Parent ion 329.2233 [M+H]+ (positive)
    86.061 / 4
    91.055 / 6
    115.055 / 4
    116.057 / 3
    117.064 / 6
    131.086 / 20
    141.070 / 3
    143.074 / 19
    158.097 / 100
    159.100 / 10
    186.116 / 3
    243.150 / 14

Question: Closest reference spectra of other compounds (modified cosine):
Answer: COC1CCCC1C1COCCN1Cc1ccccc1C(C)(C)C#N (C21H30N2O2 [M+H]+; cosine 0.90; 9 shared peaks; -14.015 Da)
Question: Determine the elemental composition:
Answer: C20H28N2O2
Question: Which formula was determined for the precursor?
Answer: C20H29N2O2+
Question: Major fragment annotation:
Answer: 158.097 C11H12N+; 143.074 C10H9N+; 131.086 C10H11+
Question: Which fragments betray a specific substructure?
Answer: 91.055 = benzyl/tropylium
Question: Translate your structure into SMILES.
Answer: CC(C)(C#N)c1ccccc1CN1CCOCC1C1CCCC1O
Question: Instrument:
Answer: Bruker timsTOF Pro 2
Question: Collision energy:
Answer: 40 eV
Question: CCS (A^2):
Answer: 176.1
